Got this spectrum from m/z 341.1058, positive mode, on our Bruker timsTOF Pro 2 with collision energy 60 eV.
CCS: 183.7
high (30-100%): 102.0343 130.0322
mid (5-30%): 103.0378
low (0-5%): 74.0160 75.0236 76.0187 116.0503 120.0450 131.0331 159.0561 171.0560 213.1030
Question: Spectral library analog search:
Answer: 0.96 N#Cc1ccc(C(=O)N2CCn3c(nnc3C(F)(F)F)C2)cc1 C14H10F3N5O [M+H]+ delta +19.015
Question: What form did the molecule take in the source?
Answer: [M+H]+
Question: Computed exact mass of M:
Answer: 340.0979
Question: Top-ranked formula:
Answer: C19H17ClN2O2
Question: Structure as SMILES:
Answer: N#Cc1cccc(C(=O)N2CCC(Oc3ccccc3Cl)CC2)c1
